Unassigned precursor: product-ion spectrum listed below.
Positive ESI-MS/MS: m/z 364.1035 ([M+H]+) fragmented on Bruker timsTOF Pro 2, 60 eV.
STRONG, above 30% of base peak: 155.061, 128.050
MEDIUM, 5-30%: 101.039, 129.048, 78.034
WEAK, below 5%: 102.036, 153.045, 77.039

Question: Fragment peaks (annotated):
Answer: 155.061 C10H7N2+, 128.050 C9H6N+, 101.039 C8H5+
Question: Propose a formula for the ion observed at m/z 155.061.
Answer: C10H7N2+
Question: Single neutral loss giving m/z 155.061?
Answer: C9H8FN3S
Question: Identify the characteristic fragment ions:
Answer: 77.039 = phenyl
Question: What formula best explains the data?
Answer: C19H14FN5S
Question: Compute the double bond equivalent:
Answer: 15
Question: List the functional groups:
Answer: nitrile; thioether; benzene ring; pyridine; aryl fluoride
Question: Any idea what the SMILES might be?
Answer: Cn1c(SCc2cn3ccccc3c2C#N)nnc1-c1ccccc1F
